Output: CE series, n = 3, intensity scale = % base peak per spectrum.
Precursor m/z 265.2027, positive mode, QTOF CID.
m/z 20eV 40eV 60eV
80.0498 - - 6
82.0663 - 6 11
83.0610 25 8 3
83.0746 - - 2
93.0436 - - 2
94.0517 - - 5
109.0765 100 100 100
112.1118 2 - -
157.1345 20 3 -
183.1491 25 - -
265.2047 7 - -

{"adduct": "[M+H]+", "formula": "C14H24N4O", "smiles": "CC1CCC(NC(=O)NC(C)c2cnn(C)c2)CC1"}
